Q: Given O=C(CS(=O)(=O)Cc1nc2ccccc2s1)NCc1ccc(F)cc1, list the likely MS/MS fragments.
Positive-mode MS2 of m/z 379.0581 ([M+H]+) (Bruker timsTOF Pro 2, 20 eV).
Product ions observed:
* 109.0452 ... 100 C7H6F+
* 148.0218 ... 12 C8H6NS+
* 149.0294 ... 7 C8H7NS+
* 166.0321 ... 3 C8H8NOS+
* 190.0329 ... 14
* 253.9940 ... 19 C10H8NO3S2+
* 257.0672 ... 3
* 379.0589 ... 95 C17H16FN2O3S2+
